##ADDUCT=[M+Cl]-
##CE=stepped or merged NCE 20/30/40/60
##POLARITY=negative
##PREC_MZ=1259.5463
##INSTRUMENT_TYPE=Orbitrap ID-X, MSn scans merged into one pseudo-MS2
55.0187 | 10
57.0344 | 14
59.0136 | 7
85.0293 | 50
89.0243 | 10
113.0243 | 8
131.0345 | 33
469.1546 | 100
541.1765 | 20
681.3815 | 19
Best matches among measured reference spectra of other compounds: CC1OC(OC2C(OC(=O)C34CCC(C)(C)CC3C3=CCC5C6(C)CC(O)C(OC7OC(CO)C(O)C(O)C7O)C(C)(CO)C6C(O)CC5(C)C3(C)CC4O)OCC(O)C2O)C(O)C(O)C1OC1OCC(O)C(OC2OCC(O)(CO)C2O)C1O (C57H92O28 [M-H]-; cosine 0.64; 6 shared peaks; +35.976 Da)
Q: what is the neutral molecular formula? C57H92O28
What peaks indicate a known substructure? 113.0243 = hexuronic-acid or hexose ring fragment; 59.0136 = acetate or sugar cross-ring ion
Chemical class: Lipids and lipid-like molecules > Prenol lipids > Terpene glycosides
Groups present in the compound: ester, alcohol, glycoside
Resolved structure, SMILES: C1(OC2C(OC(=O)C34CCC(C)(C)CC3C3=CCC5C6(C)CC(O)C(OC7OC(CO)C(O)C(O)C7O)C(CO)(CO)C6CCC5(C)C3(C)CC4O)OCC(O)C2O)OC(C)C(OC2OCC(O)C(OC3OCC(O)(CO)C3O)C2O)C(O)C1O
Which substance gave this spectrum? Platycodin D
